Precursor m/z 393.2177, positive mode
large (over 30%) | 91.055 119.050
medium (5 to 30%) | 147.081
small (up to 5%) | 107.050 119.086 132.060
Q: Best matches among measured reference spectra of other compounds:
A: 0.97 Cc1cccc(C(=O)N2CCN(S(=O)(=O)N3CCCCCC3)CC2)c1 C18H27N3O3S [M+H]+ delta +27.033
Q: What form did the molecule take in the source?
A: [M+H]+
Q: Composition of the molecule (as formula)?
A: C24H28N2O3
Q: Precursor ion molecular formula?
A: C24H29N2O3+
Q: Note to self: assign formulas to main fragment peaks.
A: 147.081 C10H11O+; 119.050 C8H7O+; 91.055 C7H7+
Q: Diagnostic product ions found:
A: 91.055 = benzyl/tropylium
Q: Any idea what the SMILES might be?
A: Cc1ccc(C(=O)N2CCCC(C(=O)NCCc3ccc4c(c3)CCO4)C2)cc1
Q: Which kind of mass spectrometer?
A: Bruker timsTOF Pro 2
Q: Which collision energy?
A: 60 eV
Q: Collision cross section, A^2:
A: 194.2
